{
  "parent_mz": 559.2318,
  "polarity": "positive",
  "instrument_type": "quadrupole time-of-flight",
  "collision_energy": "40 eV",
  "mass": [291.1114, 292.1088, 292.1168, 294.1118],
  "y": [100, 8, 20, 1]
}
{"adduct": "[2M+Na]+", "neutral_mass": "268.1212", "formula": "C16H16N2O2", "fragments": "291.1114 C16H16N2NaO2+"}
